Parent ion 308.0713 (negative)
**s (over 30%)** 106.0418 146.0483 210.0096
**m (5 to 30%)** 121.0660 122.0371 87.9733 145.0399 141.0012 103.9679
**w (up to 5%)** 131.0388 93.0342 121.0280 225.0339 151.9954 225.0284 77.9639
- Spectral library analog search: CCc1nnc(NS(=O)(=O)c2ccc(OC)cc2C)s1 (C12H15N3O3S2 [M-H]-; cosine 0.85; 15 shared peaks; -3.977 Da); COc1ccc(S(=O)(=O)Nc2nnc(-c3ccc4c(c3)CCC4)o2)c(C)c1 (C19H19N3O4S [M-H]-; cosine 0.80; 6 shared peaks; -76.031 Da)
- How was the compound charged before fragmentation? [M-H]-
- Neutral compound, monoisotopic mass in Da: 309.0783
- Top-ranked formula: C13H15N3O4S
- Identify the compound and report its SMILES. COc1ccc(S(=O)(=O)Nc2nnc(C3CC3)o2)c(C)c1
- Instrument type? Bruker timsTOF Pro 2
- CE: 60 eV
- CCS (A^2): 182.7
